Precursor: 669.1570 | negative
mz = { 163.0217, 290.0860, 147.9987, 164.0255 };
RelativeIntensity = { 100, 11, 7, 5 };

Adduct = [2M-H]-
Neutral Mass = 335.0827
Formula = C16H17NO5S
Precursor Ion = C32H33N2O10S2-
Fragments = 290.0860 C15H16NO3S-, 163.0217 C9H7OS-, 147.9987 C8H4OS-
Smiles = COc1ccc2cc(C(=O)N3CCOCC3CC(=O)O)sc2c1
Instrument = Bruker timsTOF Pro 2
Collision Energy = 60 eV
Ccs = 241.3
